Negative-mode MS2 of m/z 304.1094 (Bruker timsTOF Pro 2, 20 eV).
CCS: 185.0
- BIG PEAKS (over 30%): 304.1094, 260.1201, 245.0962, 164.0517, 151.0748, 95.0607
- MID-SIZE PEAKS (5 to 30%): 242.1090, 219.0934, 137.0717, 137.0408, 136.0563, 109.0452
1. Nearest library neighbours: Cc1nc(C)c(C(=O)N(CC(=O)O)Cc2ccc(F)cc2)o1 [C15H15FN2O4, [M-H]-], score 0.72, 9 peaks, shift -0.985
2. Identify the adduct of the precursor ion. [M-H]-
3. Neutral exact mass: 305.1176
4. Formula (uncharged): C15H16FN3O3
5. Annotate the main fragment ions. 260.1201 C14H15FN3O-, 164.0517 C9H7FNO-, 95.0607 C5H7N2-
6. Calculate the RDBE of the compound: 9
7. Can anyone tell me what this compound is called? 2-[1-(1,3-dimethyl-1H-pyrazol-5-yl)-N-[(4-fluorophenyl)methyl]formamido]acetic acid
8. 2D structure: Cc1cc(C(=O)N(CC(=O)O)Cc2ccc(F)cc2)n(C)n1
